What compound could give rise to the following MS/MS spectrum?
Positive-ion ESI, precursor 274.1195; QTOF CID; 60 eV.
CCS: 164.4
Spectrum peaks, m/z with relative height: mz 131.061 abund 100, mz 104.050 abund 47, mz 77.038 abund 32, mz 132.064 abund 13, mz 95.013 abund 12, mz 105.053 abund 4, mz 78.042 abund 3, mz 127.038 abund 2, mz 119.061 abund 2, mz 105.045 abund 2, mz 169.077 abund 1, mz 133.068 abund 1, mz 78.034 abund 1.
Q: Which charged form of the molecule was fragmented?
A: [M+H]+
Q: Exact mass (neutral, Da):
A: 273.1113
Q: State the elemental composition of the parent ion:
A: C14H16N3O3+
Q: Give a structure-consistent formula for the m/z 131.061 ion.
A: C8H7N2+
Q: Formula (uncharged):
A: C14H15N3O3
Q: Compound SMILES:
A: COC(=O)C1(C(=O)NCc2nc3ccccc3[nH]2)CC1
Q: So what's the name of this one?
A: methyl 1-{[(1H-1,3-benzodiazol-2-yl)methyl]carbamoyl}cyclopropane-1-carboxylate
